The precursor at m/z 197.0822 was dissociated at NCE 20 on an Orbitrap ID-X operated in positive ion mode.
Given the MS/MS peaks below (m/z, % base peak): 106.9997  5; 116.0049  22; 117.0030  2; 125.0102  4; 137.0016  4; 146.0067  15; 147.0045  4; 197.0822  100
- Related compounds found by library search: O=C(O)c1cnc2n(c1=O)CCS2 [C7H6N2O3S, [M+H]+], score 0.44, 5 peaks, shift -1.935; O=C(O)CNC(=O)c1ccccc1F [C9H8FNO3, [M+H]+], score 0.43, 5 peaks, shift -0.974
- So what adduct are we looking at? [M+H-H2O]+
- Neutral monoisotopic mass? 214.0855
- Candidate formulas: C11H10N4O (+0.1 ppm), C7H15FO6 (+1.0 ppm), C11H18S2 (+2.3 ppm)
- Molecular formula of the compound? C11H10N4O
- Parent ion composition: C11H9N4+
